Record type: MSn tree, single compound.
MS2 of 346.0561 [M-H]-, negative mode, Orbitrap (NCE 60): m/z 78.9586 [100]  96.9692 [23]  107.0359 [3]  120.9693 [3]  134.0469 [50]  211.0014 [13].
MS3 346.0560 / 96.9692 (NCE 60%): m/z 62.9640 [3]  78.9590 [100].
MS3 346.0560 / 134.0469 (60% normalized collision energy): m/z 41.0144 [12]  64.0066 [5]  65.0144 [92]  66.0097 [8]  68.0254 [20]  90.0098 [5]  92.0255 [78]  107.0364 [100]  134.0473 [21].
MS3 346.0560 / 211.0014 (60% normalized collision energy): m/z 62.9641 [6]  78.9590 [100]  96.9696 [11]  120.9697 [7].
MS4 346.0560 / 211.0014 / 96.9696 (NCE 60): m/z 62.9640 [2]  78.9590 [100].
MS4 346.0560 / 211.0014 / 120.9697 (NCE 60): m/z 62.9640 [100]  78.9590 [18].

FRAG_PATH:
C10H13N5O7P-, minus C10H11N5O3 gives H2O4P-
C10H13N5O7P-, minus C5H9O7P gives C5H4N5-
C10H13N5O7P-, minus C5H5N5 gives C5H8O7P-, minus C5H6O3 gives H2O4P-
C10H13N5O7P-, minus C5H5N5 gives C5H8O7P-, minus C3H6O3 gives C2H2O4P-
1. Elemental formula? C10H14N5O7P
2. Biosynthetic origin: Carbohydrates / Nucleosides / Purine nucleos(t)ides
3. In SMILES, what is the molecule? OCC1OC(n2cnc3c(N)ncnc32)C(O)C1OP(=O)(O)O
4. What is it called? 3'-Adenylic acid
